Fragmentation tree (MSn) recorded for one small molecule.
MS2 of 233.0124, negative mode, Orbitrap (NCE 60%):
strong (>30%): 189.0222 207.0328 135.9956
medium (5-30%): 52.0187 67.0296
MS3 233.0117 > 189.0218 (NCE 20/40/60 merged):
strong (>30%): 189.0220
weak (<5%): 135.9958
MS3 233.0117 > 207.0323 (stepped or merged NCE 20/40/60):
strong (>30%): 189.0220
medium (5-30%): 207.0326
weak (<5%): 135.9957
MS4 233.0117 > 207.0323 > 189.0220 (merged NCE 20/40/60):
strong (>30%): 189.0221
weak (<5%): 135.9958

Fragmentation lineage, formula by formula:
C11H6ClN2O2- -(CO2)-> C10H6ClN2-
adduct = [M-H]-
formula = C11H7ClN2O2
smiles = O=C(O)c1cnc(-c2ccccc2Cl)nc1
name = 2-(2-CHLOROPHENYL)PYRIMIDINE-5-CARBOXYLIC ACID
